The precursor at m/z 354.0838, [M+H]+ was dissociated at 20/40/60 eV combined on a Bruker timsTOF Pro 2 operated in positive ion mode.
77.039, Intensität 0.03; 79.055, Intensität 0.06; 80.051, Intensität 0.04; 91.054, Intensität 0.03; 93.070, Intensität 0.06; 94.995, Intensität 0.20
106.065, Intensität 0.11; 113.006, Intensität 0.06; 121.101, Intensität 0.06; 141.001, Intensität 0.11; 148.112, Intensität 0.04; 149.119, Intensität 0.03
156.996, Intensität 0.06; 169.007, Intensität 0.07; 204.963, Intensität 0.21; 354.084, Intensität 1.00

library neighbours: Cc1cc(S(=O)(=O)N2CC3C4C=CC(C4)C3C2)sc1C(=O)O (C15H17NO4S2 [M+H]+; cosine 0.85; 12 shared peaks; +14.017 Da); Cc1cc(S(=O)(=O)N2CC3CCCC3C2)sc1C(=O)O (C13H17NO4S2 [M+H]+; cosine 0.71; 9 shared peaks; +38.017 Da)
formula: C16H19NO4S2
fragments: 204.963 C6H5O4S2+; 141.001 C6H5O2S+; 94.995 C5H3S+
smiles: Cc1cc(S(=O)(=O)N2CC3C4C=CC(CC4)C3C2)sc1C(=O)O
name: 5-{4-azatricyclo[5.2.2.0,2,6]undec-8-ene-4-sulfonyl}-3-methylthiophene-2-carboxylic acid
